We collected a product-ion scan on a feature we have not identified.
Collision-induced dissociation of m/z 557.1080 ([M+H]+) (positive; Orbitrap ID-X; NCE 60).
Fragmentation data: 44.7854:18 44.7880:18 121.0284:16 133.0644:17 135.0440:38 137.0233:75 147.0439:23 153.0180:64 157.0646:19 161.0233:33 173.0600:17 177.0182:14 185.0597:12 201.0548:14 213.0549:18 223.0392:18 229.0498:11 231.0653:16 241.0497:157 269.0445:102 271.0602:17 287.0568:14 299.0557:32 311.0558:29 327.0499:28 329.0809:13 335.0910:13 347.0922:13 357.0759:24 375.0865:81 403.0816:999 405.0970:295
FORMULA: C30H20O11
CLASS: Flavonoids / Biflavonoids and polyflavonoids
SMILES: c1c(O)cc2c(c1O)C(=O)C(c1c(O)cc(O)c3c(=O)cc(-c4ccc(O)cc4)oc13)C(c1ccc(O)c(O)c1)O2
NAME: 3'-Hydroxy-Volkensiflavon
REPORTED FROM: Garcinia nervosa
